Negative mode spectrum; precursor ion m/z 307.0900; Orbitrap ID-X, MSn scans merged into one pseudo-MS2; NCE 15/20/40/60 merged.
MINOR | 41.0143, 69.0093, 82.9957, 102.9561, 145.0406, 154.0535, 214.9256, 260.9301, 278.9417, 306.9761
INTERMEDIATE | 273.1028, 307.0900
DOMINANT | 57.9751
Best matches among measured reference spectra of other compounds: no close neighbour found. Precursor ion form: [M-H]-. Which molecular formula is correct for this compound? C18H16N2OS. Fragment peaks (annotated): 57.9751 CNS-. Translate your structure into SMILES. CC1=C(C(=O)c2ccccc2)C(c2ccccc2)NC(=S)N1.
